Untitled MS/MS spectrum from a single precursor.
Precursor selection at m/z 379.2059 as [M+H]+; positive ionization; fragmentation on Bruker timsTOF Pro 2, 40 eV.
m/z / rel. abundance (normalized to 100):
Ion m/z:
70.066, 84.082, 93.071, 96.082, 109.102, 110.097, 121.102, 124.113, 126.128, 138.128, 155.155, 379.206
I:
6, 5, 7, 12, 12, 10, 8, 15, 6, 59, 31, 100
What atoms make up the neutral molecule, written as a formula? C20H30N2O3S
Give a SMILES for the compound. O=C(CS(=O)(=O)CCCc1ccccc1)N1CCCC2CNCCCC21
Compound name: 1-{decahydro-1H-pyrido[3,2-c]azepin-1-yl}-2-(3-phenylpropanesulfonyl)ethan-1-one
